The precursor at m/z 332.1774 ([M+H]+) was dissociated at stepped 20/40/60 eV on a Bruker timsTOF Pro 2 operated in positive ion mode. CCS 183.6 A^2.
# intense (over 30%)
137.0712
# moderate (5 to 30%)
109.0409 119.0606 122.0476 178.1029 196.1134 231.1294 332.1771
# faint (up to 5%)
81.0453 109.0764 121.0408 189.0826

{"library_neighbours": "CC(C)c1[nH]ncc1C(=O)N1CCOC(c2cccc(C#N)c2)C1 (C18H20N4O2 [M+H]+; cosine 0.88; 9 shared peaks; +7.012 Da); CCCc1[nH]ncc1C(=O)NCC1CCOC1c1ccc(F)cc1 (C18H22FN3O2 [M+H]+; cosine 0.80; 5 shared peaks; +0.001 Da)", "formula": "C18H22FN3O2", "name": "2-(4-fluorophenyl)-6-methyl-4-[5-(propan-2-yl)-1H-pyrazole-4-carbonyl]morpholine", "smiles": "CC1CN(C(=O)c2cn[nH]c2C(C)C)CC(c2ccc(F)cc2)O1"}
